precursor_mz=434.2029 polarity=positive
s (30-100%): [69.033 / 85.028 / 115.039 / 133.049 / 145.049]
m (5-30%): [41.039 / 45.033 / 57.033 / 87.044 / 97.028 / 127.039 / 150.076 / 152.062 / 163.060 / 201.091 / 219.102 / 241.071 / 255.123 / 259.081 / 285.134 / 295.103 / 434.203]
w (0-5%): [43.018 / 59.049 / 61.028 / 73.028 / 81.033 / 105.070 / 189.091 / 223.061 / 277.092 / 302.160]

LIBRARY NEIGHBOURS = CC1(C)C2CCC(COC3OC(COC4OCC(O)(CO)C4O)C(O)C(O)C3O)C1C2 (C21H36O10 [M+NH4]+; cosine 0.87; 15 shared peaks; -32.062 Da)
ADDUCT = [M+NH4]+
NEUTRAL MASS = 416.1682
CANDIDATE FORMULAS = C19H28O10 (+2.0 ppm), C14H33N4O4PS2 (+2.4 ppm), C13H30ClFN8S2 (-4.0 ppm), C24H24N4OS (+4.8 ppm); 68 CHNOPSFCl formulas within 5 ppm
FORMULA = C19H28O10
FRAGMENTS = 145.049 C6H9O4+; 133.049 C5H9O4+; 115.039 C5H7O3+; 85.028 C4H5O2+; 69.033 C4H5O+
RDBE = 6
NP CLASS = Shikimates and Phenylpropanoids / Phenylethanoids (C6-C2) / Phenylethanoids
NAME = Icariside D1
SMILES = OCC1(O)COC(OCC2OC(OCCc3ccccc3)C(O)C(O)C2O)C1O
INSTRUMENT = Orbitrap ID-X, MSn scans merged into one pseudo-MS2
COLLISION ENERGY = merged NCE 15/20/40/60
